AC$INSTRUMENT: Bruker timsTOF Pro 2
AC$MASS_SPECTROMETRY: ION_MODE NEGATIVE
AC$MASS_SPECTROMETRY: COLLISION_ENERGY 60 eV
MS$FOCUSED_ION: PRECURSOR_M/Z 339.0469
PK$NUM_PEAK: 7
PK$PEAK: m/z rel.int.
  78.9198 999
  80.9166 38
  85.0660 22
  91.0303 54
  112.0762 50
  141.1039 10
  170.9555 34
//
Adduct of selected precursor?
[M-H]-
Theoretical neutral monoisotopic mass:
340.0535
What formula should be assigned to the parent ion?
C13H16BrN4O2-
Interpreted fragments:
170.9555 C5H4BrN2-, 112.0762 C6H10NO-, 91.0303 C5H3N2-, 78.9198 Br-
Annotation, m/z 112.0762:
C6H10NO-
Single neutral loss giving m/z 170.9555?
C8H12N2O2
Substructure-indicative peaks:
78.9198 = bromide
Give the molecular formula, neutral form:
C13H17BrN4O2
Double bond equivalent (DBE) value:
7
Substructures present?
lactam, urea, pyridine, piperazine, aryl bromide
Any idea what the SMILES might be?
CC(C)C1C(=O)NCCN1C(=O)Nc1ccncc1Br
Molecule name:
N-(3-bromopyridin-4-yl)-3-oxo-2-(propan-2-yl)piperazine-1-carboxamide
